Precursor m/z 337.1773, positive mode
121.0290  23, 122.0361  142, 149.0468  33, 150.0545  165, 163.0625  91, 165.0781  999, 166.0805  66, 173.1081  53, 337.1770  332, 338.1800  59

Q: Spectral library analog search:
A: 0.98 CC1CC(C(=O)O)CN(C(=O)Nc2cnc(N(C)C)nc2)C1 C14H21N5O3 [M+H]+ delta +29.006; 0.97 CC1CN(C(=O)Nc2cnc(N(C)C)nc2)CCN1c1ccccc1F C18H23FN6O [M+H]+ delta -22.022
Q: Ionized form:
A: [M+H]+
Q: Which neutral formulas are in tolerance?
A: C18H20N6O (+0.5 ppm), C23H22F2 (+3.2 ppm), C17H33ClS2 (-3.6 ppm), C15H24N6OS (-9.5 ppm); 41 CHNOPSFCl formulas within 10 ppm
Q: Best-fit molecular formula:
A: C18H20N6O
Q: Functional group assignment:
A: nitrile; urea; benzene ring; pyrimidine
Q: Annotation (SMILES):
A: CN(C)c1ncc(NC(=O)N2CCc3c(CC#N)cccc3C2)cn1
Q: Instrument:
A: Bruker timsTOF Pro 2
Q: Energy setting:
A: stepped 20/40/60 eV
Q: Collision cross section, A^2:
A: 179.7
